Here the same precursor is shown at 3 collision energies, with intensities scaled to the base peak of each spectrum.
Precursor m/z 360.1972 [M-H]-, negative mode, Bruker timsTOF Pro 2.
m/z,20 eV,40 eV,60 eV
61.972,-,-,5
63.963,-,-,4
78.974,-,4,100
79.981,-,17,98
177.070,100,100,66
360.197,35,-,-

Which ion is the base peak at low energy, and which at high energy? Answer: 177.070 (C6H13N2O2S-) and 78.974 (HNO2S-), respectively.
{"fragments": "177.070 C6H13N2O2S-; 79.981 H2NO2S-; 78.974 HNO2S-", "formula": "C16H31N3O4S", "smiles": "NS(=O)(=O)CC1CCN(C(=O)NCCOC2CCCCCC2)CC1"}
